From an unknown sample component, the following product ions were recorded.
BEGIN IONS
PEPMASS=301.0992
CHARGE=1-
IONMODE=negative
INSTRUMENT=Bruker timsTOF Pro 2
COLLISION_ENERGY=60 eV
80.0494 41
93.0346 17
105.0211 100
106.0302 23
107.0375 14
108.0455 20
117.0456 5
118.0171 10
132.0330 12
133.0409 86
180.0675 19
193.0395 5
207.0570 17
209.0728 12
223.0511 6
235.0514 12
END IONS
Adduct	[M-H]-
Neutral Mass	302.1067
Precursor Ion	C16H14FN2O3-
Fragments	133.0409 C7H5N2O-; 108.0455 C6H6NO-; 106.0302 C6H4NO-; 105.0211 C6H3NO-; 80.0494 C5H6N-
Formula	C16H15FN2O3
Rdbe	10
Groups	amide, benzene ring, pyridine, aryl fluoride
Smiles	Cn1ccc(C(=O)NC2(c3ccccc3F)COC2)cc1=O
